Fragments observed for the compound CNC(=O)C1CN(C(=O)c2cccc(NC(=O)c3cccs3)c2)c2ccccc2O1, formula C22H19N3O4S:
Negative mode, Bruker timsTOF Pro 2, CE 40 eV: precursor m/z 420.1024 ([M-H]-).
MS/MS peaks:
**large (30-100%)** 82.996 [C4H3S-] / 116.051 [C8H6N-] / 160.041 [C9H6NO2-] / 175.051 [C9H7N2O2-]
**medium (5-30%)** 118.031 [C7H4NO-] / 134.061 [C8H8NO-] / 161.038 / 162.020 / 186.021 [C10H4NO3-] / 202.033 [C11H8NOS-] / 244.045 [C13H10NO2S-] / 270.023 [C14H8NO3S-]
CCS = 197.7
